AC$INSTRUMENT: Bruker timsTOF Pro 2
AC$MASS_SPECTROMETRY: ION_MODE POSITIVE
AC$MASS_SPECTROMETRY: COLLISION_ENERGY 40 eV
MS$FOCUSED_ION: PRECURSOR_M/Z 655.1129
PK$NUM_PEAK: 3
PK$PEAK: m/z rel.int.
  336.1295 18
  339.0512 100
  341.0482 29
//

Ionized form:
[2M+Na]+
Neutral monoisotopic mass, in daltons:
316.0615
Empirical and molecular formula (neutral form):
C16H13ClN2O3
